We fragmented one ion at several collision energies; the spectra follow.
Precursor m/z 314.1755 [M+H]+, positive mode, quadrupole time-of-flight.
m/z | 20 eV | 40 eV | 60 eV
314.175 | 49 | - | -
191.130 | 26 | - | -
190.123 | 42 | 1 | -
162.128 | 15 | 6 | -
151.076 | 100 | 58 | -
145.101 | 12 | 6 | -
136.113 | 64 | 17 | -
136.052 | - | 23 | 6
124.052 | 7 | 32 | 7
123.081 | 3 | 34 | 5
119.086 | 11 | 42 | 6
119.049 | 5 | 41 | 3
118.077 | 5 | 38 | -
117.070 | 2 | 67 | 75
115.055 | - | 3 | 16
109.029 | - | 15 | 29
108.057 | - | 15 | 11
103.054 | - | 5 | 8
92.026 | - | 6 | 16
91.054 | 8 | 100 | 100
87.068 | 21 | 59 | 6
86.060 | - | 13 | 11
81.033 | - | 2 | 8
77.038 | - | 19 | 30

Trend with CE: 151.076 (C9H11O2+) dominant early, 91.054 (C7H7+) dominant late.
Annotated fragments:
191.130 C12H17NO+, 190.123 C12H16NO+, 162.128 C11H16N+, 151.076 C9H11O2+, 136.113 C9H14N+, 136.052 C8H8O2+, 124.052 C7H8O2+, 123.081 C8H11O+
Deduce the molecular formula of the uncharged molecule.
C19H23NO3
Tentative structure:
COc1ccc(OC(C)C(=O)NCCCc2ccccc2)cc1
